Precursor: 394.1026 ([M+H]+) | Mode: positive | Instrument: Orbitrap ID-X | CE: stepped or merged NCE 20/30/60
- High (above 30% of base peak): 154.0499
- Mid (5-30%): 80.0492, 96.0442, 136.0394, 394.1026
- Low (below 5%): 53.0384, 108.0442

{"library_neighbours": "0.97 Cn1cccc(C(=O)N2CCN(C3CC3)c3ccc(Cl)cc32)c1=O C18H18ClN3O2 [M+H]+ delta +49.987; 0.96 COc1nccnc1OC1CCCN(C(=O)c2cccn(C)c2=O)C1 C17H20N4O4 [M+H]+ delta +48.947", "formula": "C21H16FN3O2S", "fragments": "136.0394 C7H6NO2+; 96.0442 C5H6NO+; 80.0492 C5H6N+", "groups": "amide; benzene ring; pyridine; thiazole; aryl fluoride", "smiles": "Cc1cc(-c2nc3cc(F)ccc3s2)ccc1NC(=O)c1cccn(C)c1=O"}
